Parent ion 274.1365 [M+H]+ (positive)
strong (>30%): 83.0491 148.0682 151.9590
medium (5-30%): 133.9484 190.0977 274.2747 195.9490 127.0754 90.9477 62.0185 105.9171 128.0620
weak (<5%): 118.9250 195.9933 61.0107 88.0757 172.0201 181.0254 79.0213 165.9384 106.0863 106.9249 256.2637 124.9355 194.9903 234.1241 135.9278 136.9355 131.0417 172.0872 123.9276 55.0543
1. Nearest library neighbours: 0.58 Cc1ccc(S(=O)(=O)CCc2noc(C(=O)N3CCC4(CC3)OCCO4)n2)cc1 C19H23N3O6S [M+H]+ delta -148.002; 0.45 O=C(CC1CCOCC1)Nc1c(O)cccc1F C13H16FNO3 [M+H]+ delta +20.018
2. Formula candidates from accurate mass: C12H17F2N3O2 (+1.2 ppm), C14H21ClFNO (-1.3 ppm), C7H18ClF2N7 (+4.4 ppm); 8 CHNOPSFCl formulas within 5 ppm
3. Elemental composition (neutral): C12H17F2N3O2
4. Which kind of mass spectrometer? Orbitrap ID-X
5. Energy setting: NCE 30%
